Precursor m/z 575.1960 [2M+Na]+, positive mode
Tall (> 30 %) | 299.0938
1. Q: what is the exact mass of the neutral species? 276.1045
2. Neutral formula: C13H16N4OS
3. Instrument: Bruker timsTOF Pro 2
4. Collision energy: 40 eV
5. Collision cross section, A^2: 245.4
